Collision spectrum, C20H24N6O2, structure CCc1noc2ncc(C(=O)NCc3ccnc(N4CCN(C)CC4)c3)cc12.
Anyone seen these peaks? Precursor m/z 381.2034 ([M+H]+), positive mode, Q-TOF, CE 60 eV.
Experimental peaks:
BIG PEAKS (above 30% of base peak): 121.0763 134.0840 148.0873 175.0516
MID-SIZE PEAKS (5-30%): 92.0497 106.0647 119.0601 120.0683 131.0607 132.0685 133.0760 147.0193 147.0557 147.0892 149.0945 160.0999 174.1025 176.0819 296.1149 308.1147
